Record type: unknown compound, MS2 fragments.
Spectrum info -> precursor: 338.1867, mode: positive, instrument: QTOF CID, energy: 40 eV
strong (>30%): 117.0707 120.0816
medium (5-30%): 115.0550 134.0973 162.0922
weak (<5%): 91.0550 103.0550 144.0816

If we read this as [M+H]+, the neutral should be 338.1867 - 1.0073 = 337.1794 Da.
Neutral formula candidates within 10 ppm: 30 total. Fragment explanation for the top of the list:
C20H23N3O2 +1.2 ppm, 100%
C17H24FN3O3 -2.2 ppm, 100%
C18H28NO3P -3.7 ppm, 100%
C19H28ClNO2 -4.3 ppm, 100%
Tied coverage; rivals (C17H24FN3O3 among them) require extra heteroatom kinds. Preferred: C20H23N3O2, +1.2 ppm, RDBE 11.
How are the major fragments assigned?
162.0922 C10H12NO+, loss of C10H12N2O
134.0973 C9H12N+, loss of C11H12N2O2
120.0816 C8H10N+, loss of C12H14N2O2
117.0707 C9H9+, loss of C11H15N3O2
115.0550 C9H7+, loss of C11H17N3O2
It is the C20H23N3O2 compound drawn as CC(=O)Nc1cccc(C(C)NC(=O)NC2Cc3ccccc3C2)c1.
